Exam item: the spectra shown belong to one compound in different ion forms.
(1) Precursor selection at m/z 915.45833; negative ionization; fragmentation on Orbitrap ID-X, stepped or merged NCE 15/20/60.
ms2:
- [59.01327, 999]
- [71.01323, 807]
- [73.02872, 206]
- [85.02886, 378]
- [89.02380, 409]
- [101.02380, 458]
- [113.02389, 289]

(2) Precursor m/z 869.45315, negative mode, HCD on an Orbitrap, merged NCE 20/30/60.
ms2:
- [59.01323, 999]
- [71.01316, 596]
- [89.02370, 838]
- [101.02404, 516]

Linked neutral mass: 870.4601 from 915.45833 as [M+HCOO]-; 870.4604 from 869.45315 as [M-H]-
FORMULA	C44H70O17
FRAGMENTS	from the [M-H]- precursor, 101.02404 C4H5O3-, 71.01316 C3H3O2-, 59.01323 C2H3O2-
SMILES	CC1CCC2(OC1)OC1CC3C4CC=C5CC(OC6OC(CO)C(OC7OCC(O)C(O)C7O)C(O)C6OC6OC(C)C(O)C(O)C6O)CCC5(C)C4CCC3(C)C1(O)C2C
NAME	17-Hydroxy sprengerinin C
